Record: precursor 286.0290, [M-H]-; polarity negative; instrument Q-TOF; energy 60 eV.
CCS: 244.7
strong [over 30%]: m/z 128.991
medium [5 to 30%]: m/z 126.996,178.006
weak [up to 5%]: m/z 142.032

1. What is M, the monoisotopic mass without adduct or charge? 287.0361
2. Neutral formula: C12H11ClFNO4
3. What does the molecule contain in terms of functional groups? carboxylic acid, amide, benzene ring, morpholine, aryl fluoride, aryl chloride
4. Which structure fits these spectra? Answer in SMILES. C(=O)(c1cc(Cl)ccc1F)N1CCOCC1C(=O)O
